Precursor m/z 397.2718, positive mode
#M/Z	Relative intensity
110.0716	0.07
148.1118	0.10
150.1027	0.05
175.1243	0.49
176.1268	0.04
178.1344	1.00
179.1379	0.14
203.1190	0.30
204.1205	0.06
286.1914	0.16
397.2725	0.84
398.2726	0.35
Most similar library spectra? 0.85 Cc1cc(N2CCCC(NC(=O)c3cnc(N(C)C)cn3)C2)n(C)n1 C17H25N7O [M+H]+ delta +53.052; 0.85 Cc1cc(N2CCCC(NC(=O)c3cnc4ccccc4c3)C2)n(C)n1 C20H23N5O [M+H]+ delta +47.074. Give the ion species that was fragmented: [M+H]+. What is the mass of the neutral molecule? 396.2638. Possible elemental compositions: C14H34ClFN10 (+1.2 ppm), C22H32N6O (+1.9 ppm), C22H40N2S2 (+3.1 ppm), C21H36N2O5 (+5.3 ppm), C14H33FN8O4 (+9.2 ppm); 37 CHNOPSFCl formulas within 10 ppm. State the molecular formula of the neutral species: C22H32N6O. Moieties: amide, pyridine, piperidine, pyrazole. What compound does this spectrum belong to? N-[1-(1,3-dimethyl-1H-pyrazol-5-yl)piperidin-3-yl]-2-(3-methylpiperidin-1-yl)pyridine-4-carboxamide. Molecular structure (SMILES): Cc1cc(N2CCCC(NC(=O)c3ccnc(N4CCCC(C)C4)c3)C2)n(C)n1. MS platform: Bruker timsTOF Pro 2. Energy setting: 40 eV. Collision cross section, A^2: 197.3.
